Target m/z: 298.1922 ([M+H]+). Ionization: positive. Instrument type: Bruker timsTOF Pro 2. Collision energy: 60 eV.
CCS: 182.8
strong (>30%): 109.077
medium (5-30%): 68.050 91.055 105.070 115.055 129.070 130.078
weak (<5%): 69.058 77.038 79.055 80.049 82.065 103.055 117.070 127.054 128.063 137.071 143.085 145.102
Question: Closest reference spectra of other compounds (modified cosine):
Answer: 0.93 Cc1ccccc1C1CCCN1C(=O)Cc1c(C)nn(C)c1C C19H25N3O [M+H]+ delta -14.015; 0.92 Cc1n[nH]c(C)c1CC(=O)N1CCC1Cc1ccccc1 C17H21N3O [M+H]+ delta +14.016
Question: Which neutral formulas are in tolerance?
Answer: C15H24FN3O2 (-1.1 ppm), C10H25ClFN7 (+1.8 ppm), C18H23N3O (+2.7 ppm), C8H21F2N9O (+4.1 ppm), C13H23F4N3 (+7.1 ppm); 14 CHNOPSFCl formulas within 10 ppm
Question: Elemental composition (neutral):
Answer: C18H23N3O
Question: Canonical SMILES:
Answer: C1CC(c2ccccc2C)CN1C(=O)Cc1c(C)n[nH]c1C
